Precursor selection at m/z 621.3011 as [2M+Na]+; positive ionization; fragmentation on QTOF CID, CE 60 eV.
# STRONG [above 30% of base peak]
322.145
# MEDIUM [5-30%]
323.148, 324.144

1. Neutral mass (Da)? 299.1555
2. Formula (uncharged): C15H25NO3S
3. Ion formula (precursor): C30H50N2NaO6S2+
4. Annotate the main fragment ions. 322.145 C15H25NNaO3S+
5. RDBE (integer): 4
